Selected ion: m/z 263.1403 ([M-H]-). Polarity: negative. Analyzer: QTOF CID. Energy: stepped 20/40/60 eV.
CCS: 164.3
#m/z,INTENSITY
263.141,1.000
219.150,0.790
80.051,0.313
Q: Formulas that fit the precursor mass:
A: C14H20N2O3 (+0.7 ppm), C9H21ClN6O (+3.9 ppm), C7H17FN8O2 (+6.5 ppm), C14H23ClF2 (+7.4 ppm); 13 CHNOPSFCl formulas within 10 ppm
Q: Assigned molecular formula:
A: C14H20N2O3
Q: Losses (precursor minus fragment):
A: CO2 (carbon dioxide) to 219.150
Q: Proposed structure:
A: Cn1cccc1C(=O)N1CCCCC1CCC(=O)O
